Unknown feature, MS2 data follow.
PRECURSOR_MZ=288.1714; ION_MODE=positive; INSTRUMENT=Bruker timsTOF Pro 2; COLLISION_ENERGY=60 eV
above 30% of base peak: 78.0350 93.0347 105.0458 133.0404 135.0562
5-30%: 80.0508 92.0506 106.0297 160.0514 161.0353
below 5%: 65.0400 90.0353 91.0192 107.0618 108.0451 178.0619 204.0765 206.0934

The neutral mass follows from [M+H]+ as 288.1714 - 1.0073 = 287.1641 Da.
The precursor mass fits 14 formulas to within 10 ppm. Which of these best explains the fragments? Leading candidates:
C9H21N9S +0.2 ppm, 32%
C16H21N3O2 +2.6 ppm, 100%
C11H22ClN7 +5.6 ppm, 88%
C9H18FN9O +8.0 ppm, 69%
Taking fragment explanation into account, C16H21N3O2 ranks highest (+2.6 ppm; RDBE 8).
Here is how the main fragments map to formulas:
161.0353 C8H5N2O2+, loss of C8H17N
160.0514 C8H6N3O+, loss of C8H16O
135.0562 C7H7N2O+, loss of C9H15NO
133.0404 C7H5N2O+, loss of C9H17NO
105.0458 C6H5N2+, loss of C10H17NO2
93.0347 C6H5O+, loss of C10H17N3O
92.0506 C6H6N+, loss of C10H16N2O2
80.0508 C5H6N+, loss of C11H16N2O2
78.0350 C5H4N+, loss of C11H18N2O2
Fragment-to-structure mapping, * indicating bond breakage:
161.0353 *C(=O)c1ccc2oc(N)nc2c1
135.0562 *c1ccc2oc(N)nc2c1
133.0404 *c1ccc2oc(N)nc2c1
Our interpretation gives 2-amino-N-cyclohexyl-N-ethyl-1,3-benzoxazole-5-carboxamide (C16H21N3O2): CCN(C(=O)c1ccc2oc(N)nc2c1)C1CCCCC1
